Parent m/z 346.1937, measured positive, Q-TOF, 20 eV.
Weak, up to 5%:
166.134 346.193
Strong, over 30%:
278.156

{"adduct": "[M+H]+", "formula": "C19H24FN3O2", "fragments": "278.156 C16H21FNO2+", "smiles": "COc1ccc(CCC(=O)N2CCCCC2Cn2cccn2)cc1F"}
